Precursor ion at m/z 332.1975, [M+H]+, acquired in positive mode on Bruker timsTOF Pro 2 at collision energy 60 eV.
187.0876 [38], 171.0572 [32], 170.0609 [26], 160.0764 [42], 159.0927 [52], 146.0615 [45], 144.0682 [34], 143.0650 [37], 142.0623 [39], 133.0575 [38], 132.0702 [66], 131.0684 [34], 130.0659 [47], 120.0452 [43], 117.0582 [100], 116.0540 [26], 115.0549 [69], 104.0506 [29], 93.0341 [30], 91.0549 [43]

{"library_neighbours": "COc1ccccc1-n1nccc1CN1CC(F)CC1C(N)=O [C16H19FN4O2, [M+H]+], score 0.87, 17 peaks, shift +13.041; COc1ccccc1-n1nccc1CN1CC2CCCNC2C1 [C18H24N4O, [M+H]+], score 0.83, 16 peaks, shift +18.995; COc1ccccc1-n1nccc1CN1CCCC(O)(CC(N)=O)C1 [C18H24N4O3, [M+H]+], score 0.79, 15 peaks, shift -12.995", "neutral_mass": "331.1896", "candidate_formulas": "C18H25N3O3 (+1.9 ppm), C12H26N7O2P (+5.0 ppm), C15H29N3O3S (-8.3 ppm), C15H26F5NO (-9.8 ppm); 23 CHNOPSFCl formulas within 10 ppm", "formula": "C18H25N3O3", "precursor_ion": "C18H26N3O3+", "groups": "methoxy, tertiary amine, benzene ring, pyrrolidine, pyrazole", "smiles": "COCC1CC(OC)CN1Cc1ccnn1-c1ccccc1OC", "name": "5-{[(2S,4S)-4-methoxy-2-(methoxymethyl)pyrrolidin-1-yl]methyl}-1-(2-methoxyphenyl)-1H-pyrazole"}
